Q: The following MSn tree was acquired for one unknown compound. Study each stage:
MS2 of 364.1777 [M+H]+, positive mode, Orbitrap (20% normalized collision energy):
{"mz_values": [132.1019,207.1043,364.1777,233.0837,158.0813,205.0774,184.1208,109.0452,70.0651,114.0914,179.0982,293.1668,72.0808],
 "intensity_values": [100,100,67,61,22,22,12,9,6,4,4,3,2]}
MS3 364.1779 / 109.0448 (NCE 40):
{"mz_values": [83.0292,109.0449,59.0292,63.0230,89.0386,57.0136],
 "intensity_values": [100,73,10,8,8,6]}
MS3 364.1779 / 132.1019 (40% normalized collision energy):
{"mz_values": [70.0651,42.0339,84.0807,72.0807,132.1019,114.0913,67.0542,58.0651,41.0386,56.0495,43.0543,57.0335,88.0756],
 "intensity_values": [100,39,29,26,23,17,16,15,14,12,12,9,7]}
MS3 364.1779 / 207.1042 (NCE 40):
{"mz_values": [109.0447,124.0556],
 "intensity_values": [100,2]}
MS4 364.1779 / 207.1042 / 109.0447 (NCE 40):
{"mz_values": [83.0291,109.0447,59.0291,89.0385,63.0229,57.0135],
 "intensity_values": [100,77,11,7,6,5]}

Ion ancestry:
C17H23FN5O3+, minus C10H17N5O3 gives C7H6F+
C17H23FN5O3+, minus C11H9FN4O gives C6H14NO2+
C17H23FN5O3+, minus C7H11NO3 gives C10H12FN4+, minus C3H6N4 gives C7H6F+
FORMULA	C17H22FN5O3
SMILES	Cc1c(NC(=O)N2CC(C)OC(CO)C2)nnn1Cc1cccc(F)c1
